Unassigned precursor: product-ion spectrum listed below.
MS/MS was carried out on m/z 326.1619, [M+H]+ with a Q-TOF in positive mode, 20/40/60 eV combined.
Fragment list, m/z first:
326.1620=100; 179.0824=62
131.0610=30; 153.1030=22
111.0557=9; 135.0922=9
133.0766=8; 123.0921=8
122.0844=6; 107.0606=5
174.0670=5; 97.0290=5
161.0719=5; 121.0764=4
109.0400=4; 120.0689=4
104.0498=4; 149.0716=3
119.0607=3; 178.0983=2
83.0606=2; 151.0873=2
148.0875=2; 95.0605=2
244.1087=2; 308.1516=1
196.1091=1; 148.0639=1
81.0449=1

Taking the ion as [M+H]+, the neutral mass is 326.1619 - 1.0073 = 325.1546 Da.
31 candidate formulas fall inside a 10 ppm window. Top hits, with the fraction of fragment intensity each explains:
C14H20FN5O3 -1.2 ppm, 99%
C17H19N5O2 +2.3 ppm, 100%
C15H24N3O3P -2.8 ppm, 99%
C16H24ClN3O2 -3.3 ppm, 96%
C14H23N5O2S -8.1 ppm, 99%
The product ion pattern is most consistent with C17H19N5O2 (mass error +2.3 ppm, RDBE 11).
Major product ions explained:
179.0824 C9H11N2O2+, loss of C8H9N3
153.1030 C8H13N2O+, loss of C9H7N3O
135.0922 C8H11N2+, loss of C9H9N3O2
133.0766 C8H9N2+, loss of C9H11N3O2
131.0610 C8H7N2+, loss of C9H13N3O2
123.0921 C7H11N2+, loss of C10H9N3O2
111.0557 C5H7N2O+, loss of C12H13N3O
We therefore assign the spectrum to Cn1ccnc1C1OCCC1C(=O)NCc1nc2ccccc2[nH]1, a compound of formula C17H19N5O2.
Stereochemistry: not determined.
